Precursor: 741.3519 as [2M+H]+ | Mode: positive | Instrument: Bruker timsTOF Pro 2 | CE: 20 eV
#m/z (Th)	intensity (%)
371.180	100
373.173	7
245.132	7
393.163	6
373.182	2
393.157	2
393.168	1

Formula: C18H27FN2O3S
Fragments: 371.180 C18H28FN2O3S+, 245.132 C11H21N2O2S+
Name: 1-[(4-fluorophenyl)methanesulfonyl]-N-(3-methylbutan-2-yl)piperidine-4-carboxamide
Smiles: C(C)(NC(=O)C1CCN(S(=O)(=O)Cc2ccc(F)cc2)CC1)C(C)C
